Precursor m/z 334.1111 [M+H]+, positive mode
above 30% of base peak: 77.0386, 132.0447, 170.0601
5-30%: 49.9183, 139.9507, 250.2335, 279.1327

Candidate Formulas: C17H19NO4S (+1.0 ppm), C10H16F5N5S (-2.5 ppm), C10H14ClF2N9 (+2.8 ppm), C15H18F3NO2S (+8.4 ppm), C11H19ClF3N3O3 (-8.6 ppm); 66 CHNOPSFCl formulas within 10 ppm
Formula: C17H19NO4S
Fragments: 170.0601 C11H8NO+, 132.0447 C8H6NO+, 77.0386 C6H5+
Rdbe: 9
Smiles: CCC1CCc2ccccc2N1C(=O)c1ccc(S(C)(=O)=O)o1
Name: 2-ethyl-1-(5-methanesulfonylfuran-2-carbonyl)-1,2,3,4-tetrahydroquinoline
Instrument: Bruker timsTOF Pro 2
Collision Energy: 60 eV
Ccs: 196.2
